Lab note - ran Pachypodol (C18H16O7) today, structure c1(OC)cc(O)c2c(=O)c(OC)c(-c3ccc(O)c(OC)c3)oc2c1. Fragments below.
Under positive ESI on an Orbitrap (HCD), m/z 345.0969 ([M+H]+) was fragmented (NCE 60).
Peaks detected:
[203.0708[11.7%],216.0423[7.0%],231.0658[58.0%],259.0605[100.0%],287.0557[79.4%],314.0428[7.1%],315.0508[66.2%],329.0662[12.3%]]
